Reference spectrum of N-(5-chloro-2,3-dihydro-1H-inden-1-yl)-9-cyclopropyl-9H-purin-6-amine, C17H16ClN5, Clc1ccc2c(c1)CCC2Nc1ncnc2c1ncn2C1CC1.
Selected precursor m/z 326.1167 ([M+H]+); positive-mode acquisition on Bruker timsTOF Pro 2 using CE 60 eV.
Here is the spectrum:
strong (>30%): 115.055 116.062 136.062 151.031
medium (5-30%): 119.036 176.093
weak (<5%): 108.044 132.056 135.054 149.015 159.067
CCS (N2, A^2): 177.8
